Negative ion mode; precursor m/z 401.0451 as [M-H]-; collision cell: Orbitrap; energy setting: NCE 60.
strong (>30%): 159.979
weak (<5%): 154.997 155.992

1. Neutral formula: C16H16F2N2O4S2
2. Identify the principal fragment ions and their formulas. 159.979 C6H2F2OS-; 154.997 C7H4FOS-
3. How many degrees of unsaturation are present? 9
4. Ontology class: Benzenesulfonamides
5. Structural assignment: NC(=O)COc1c(F)cc(SCCNS(=O)(=O)c2ccccc2)cc1F
6. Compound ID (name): PEPA
